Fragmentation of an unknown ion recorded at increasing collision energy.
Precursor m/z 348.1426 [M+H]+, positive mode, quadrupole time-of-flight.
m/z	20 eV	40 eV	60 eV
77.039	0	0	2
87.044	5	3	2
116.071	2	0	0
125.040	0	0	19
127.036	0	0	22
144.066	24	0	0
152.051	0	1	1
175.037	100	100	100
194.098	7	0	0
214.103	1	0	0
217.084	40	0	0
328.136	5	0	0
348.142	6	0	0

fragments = 217.084 C11H12F3O+; 175.037 C8H6F3O+; 144.066 C6H10NO3+; 127.036 C7H5F2+
formula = C16H20F3NO4
smiles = CC(C)Oc1ccc(CNC(=O)C2COCCO2)c(C(F)(F)F)c1
